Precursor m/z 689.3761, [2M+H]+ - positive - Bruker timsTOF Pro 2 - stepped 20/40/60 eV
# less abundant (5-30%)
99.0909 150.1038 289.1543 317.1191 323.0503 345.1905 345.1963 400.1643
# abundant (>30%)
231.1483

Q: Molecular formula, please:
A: C18H24N4O3
Q: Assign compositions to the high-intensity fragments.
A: 345.1905 C18H25N4O3+; 231.1483 C14H19N2O+; 150.1038 C8H12N3+; 99.0909 C5H11N2+
Q: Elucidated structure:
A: COCc1noc(CN2CCN(C(=O)C(C)c3ccccc3)CC2)n1
